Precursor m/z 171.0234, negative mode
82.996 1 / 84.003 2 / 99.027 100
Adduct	[M-H]-
Neutral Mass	172.0306
Formula	C6H8N2O2S
Smiles	CC(C)c1nnsc1C(=O)O
Instrument	Orbitrap ID-X
Collision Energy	NCE 20%
